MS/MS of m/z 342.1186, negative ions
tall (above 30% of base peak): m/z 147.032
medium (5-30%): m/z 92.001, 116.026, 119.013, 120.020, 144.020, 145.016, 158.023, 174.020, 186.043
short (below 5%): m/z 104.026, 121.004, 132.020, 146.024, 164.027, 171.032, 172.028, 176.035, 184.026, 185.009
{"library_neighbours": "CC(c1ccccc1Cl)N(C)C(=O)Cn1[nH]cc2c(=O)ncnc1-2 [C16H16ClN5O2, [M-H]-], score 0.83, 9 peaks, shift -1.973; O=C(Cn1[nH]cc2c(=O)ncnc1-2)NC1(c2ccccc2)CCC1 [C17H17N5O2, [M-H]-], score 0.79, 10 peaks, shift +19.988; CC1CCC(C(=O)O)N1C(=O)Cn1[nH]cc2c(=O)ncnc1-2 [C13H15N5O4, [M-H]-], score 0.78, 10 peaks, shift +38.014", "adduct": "[M-H]-", "formula": "C14H16F3N5O2", "fragments": "185.009 C8HN4O2-, 184.026 C8H2N5O-, 147.032 C6H3N4O-, 132.020 C6H2N3O-, 120.020 C5H2N3O-", "smiles": "O=C(Cn1[nH]cc2c(=O)ncnc1-2)N(CC(F)(F)F)C1CCCC1", "instrument": "Bruker timsTOF Pro 2", "collision_energy": "60 eV", "ccs": "170.8"}
